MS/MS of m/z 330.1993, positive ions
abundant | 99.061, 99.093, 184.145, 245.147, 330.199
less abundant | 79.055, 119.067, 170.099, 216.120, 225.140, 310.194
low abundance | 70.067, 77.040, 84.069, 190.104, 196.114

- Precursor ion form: [M+H]+
- Formula: C16H25F2N3O2
- Seeing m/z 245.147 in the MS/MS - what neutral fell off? C4H7NO
- Notes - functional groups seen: amide, tertiary amine, piperazine
- Report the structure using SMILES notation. O=C(CN1CCN(C(=O)C2CCCC(F)(F)C2)CC1)NC1CC1
- MS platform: Bruker timsTOF Pro 2
- Collision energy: stepped 20/40/60 eV
- CCS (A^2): 187.0
